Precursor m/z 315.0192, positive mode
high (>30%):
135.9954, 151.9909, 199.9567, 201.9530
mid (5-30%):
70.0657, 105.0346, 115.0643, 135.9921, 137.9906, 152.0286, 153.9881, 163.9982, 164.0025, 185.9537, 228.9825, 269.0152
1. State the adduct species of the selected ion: [M+H]+
2. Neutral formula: C12H11ClN2O4S
3. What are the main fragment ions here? 228.9825 C8H6ClN2O2S+, 199.9567 C7H3ClNO2S+, 135.9954 C7H3ClN+
4. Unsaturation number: 8
5. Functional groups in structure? carboxylic acid; nitrile; sulfonamide; benzene ring; aryl chloride
6. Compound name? 2-[N-(prop-2-en-1-yl)-4-chloro-2-cyanobenzenesulfonamido]acetic acid
7. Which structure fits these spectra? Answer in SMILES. C=CCN(CC(=O)O)S(=O)(=O)c1ccc(Cl)cc1C#N
8. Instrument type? Bruker timsTOF Pro 2
9. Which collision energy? 40 eV
10. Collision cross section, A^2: 163.8
